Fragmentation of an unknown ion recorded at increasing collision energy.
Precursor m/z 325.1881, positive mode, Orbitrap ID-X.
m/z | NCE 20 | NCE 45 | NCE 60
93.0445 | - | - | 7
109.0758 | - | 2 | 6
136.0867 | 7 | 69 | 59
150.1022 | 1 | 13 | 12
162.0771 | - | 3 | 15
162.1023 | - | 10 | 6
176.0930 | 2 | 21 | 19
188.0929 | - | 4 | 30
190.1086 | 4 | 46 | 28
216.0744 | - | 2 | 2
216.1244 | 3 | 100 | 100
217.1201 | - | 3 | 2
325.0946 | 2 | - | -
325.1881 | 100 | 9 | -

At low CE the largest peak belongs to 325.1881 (C16H21N8+); by high CE, 216.1244 (C11H14N5+) is largest.
What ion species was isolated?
[M+H]+
Which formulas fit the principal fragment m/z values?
216.1244 C11H14N5+; 190.1086 C9H12N5+; 188.0929 C9H10N5+; 176.0930 C8H10N5+; 162.0771 C7H8N5+; 150.1022 C8H12N3+; 136.0867 C7H10N3+
What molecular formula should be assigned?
C16H20N8
Compound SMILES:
CCn1cnc2c(N3CCN(c4ccnc(C)n4)CC3)ncnc21
Can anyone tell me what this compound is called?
9-ethyl-6-[4-(2-methylpyrimidin-4-yl)piperazin-1-yl]-9H-purine
